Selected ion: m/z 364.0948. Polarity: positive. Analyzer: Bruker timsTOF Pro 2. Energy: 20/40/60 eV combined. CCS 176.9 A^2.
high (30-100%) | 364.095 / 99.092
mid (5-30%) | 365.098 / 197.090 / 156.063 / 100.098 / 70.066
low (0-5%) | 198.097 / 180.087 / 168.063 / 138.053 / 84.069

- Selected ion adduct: [M+H]+
- Neutral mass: 363.0864
- Identify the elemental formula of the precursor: C14H17F3N3O3S+
- Assign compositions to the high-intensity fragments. 197.090 C7H12F3N2O+; 156.063 C5H9F3NO+; 99.092 C5H11N2+; 70.066 C4H8N+
- m/z 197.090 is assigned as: C7H12F3N2O+
- what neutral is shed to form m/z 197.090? C7H5NO2S
- Anyone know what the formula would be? C14H16F3N3O3S
- Sum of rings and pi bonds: 7
- Which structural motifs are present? alcohol; tertiary amine; nitrile; sulfonamide; benzene ring; piperazine; trifluoromethyl
- Report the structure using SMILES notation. N#Cc1ccccc1S(=O)(=O)N1CCN(CC(O)C(F)(F)F)CC1
- Proper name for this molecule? 2-{[4-(3,3,3-trifluoro-2-hydroxypropyl)piperazin-1-yl]sulfonyl}benzonitrile
